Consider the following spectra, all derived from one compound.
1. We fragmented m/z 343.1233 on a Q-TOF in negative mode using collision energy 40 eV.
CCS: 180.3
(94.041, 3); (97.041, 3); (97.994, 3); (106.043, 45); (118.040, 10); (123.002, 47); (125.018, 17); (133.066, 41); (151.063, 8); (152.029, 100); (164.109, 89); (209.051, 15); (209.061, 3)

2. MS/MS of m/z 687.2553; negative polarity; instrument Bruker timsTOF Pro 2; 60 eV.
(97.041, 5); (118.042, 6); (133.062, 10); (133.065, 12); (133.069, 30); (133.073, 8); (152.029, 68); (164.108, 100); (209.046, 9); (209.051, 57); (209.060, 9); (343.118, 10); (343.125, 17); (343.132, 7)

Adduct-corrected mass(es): 344.1306 from 343.1233 as [M-H]-; 344.1313 from 687.2553 as [2M-H]-.
{"formula": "C17H20N4O2S", "fragments": "from the [2M-H]- precursor, 209.051 C8H9N4OS-; 164.108 C10H14NO-; 152.029 C6H6N3S-; 133.065 C9H9O-; 97.041 C4H5N2O-", "smiles": "CC(Cc1ccc(O)cc1)N(C)C(=O)NCc1cn2ccsc2n1"}
